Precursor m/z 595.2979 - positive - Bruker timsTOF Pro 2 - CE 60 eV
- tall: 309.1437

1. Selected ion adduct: [2M+Na]+
2. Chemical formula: C14H18N6O
3. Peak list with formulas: 309.1437 C14H18N6NaO+
